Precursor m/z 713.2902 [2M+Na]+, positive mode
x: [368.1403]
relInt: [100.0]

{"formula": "C18H23N3O2S", "instrument": "Bruker timsTOF Pro 2", "collision_energy": "40 eV", "ccs": "262.5"}
